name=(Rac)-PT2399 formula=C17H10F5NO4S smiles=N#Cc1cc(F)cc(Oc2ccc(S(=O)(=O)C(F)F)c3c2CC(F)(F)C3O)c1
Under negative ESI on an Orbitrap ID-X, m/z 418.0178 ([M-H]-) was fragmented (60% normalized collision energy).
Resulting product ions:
tall (30-100%)	136.0204 [C7H3FNO-], 163.0202 [C9H4FO2-]
medium (5-30%)	216.0456, 236.0517 [C15H7FNO-], 244.0404, 264.0470 [C16H7FNO2-], 282.0373 [C16H6F2NO2-]
short (0-5%)	145.0299, 179.0150, 188.0508, 208.0569 [C14H7FN-], 262.0504
